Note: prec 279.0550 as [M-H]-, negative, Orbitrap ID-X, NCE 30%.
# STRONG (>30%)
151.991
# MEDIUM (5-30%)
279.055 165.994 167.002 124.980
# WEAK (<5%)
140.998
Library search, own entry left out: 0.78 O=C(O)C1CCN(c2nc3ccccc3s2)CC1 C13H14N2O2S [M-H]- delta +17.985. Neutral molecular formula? C13H13ClN2O3. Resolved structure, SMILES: c12cc(Cl)ccc1onc2N1CCC(C(=O)O)CC1.
